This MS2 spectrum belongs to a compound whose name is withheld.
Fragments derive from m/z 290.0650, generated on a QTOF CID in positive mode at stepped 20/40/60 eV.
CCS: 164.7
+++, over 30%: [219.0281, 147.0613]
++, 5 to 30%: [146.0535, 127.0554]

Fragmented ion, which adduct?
[M+H-NH3]+
Anyone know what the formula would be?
C15H15FN2O2S
Contained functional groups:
amide; benzene ring; thiophene; aryl fluoride
2D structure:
Cc1cc(C(=O)N(C)CC(N)=O)sc1-c1ccc(F)cc1
